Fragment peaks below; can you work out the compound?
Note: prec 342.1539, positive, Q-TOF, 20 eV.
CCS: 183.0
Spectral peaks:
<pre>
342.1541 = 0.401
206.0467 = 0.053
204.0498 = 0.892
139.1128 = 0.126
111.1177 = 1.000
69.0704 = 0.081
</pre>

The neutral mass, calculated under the [M+H]+ assumption, is 342.1539 - 1.0073 = 341.1466 Da.
Accurate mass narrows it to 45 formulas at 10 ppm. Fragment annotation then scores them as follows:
C17H24FNO3S +1.6 ppm, 100%
C18H17F2N5 +4.2 ppm, 100%
C12H19N7O5 +5.4 ppm, 100%
C17H21F2NO4 +8.1 ppm, 100%
Fragment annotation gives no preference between C17H24FNO3S and C18H17F2N5; C17H24FNO3S is the formula (+1.6 ppm, RDBE 6).
Fragment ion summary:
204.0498 C8H11FNO2S+, loss of C9H14O
139.1128 C9H15O+, loss of C8H10FNO2S
111.1177 C8H15+, loss of C9H10FNO3S
69.0704 C5H9+, loss of C12H16FNO3S
Here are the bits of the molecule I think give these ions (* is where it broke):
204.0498 *NCCS(=O)(=O)c1ccc(F)cc1
139.1128 *C(=O)C1CCC(C)(C)CC1
111.1177 *C1CCC(C)(C)CC1
The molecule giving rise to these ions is CC1(C)CCC(C(=O)NCCS(=O)(=O)c2ccc(F)cc2)CC1 (C17H24FNO3S).
